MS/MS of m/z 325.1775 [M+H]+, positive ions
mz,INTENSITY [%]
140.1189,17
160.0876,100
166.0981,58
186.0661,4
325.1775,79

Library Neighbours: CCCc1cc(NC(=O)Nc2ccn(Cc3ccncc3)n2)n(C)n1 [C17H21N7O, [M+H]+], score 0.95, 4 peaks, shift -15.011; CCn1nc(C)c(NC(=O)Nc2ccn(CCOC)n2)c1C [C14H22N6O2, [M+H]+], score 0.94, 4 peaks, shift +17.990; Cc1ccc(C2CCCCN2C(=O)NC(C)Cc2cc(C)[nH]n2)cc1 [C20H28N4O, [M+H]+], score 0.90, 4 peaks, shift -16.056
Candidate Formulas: C17H20N6O (+1.1 ppm), C12H26FN4O3P (-7.5 ppm), C13H26ClFN4O2 (-8.0 ppm), C17H25FN2OS (+9.4 ppm), C14H30ClN2O2P (-9.6 ppm); 33 CHNOPSFCl formulas within 10 ppm
Formula: C17H20N6O
Fragments: 166.0981 C8H12N3O+; 160.0876 C9H10N3+; 140.1189 C7H14N3+
Groups: urea, benzene ring, pyrazole
Smiles: CCn1nc(C)c(NC(=O)Nc2ccn(-c3ccccc3)n2)c1C
Instrument: Bruker timsTOF Pro 2
Collision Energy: 20 eV
Ccs: 183.4
